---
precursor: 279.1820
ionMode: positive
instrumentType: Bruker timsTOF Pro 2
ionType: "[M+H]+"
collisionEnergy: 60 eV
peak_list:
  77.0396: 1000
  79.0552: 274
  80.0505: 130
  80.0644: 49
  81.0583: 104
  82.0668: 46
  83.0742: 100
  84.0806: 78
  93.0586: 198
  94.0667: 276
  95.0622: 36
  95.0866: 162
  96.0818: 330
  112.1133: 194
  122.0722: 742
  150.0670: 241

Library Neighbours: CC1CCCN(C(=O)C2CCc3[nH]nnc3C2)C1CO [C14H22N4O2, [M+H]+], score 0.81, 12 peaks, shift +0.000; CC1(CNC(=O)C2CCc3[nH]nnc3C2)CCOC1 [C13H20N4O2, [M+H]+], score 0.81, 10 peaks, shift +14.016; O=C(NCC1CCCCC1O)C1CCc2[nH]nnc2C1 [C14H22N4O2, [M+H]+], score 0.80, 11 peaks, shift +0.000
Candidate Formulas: C14H22N4O2 (+1.6 ppm), C12H27N2O3P (-4.3 ppm), C13H26O6 (+6.4 ppm); 7 CHNOPSFCl formulas within 10 ppm
Formula: C14H22N4O2
Fragments: 122.0722 C6H8N3+, 96.0818 C6H10N+, 77.0396 C6H5+
Name: [2-ethyl-1-(4,5,6,7-tetrahydro-1H-1,2,3-benzotriazole-5-carbonyl)pyrrolidin-2-yl]methanol
Smiles: CCC1(CO)CCCN1C(=O)C1CCc2[nH]nnc2C1
